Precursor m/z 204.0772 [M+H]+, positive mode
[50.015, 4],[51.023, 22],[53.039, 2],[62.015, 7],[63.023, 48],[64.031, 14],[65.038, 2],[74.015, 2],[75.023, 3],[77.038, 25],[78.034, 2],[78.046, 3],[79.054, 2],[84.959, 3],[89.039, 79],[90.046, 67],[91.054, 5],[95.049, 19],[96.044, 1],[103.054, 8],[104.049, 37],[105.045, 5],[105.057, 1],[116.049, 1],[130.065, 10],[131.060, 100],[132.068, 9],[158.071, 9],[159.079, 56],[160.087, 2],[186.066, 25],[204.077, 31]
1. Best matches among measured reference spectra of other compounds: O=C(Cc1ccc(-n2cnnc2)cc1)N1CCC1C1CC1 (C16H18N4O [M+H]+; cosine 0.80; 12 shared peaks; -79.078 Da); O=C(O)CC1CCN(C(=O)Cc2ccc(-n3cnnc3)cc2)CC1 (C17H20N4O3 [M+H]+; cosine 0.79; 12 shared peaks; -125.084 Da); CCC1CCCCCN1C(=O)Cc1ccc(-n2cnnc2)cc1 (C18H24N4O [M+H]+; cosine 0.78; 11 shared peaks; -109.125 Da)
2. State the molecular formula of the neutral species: C10H9N3O2
3. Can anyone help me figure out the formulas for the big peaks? 159.079 C9H9N3+; 90.046 C7H6+; 89.039 C7H5+
4. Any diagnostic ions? 91.054 = benzyl/tropylium; 77.038 = phenyl
5. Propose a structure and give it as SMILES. O=C(O)Cc1ccc(-n2cnnc2)cc1
6. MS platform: Orbitrap ID-X, MSn scans merged into one pseudo-MS2
7. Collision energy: stepped or merged NCE 20/40/45/60
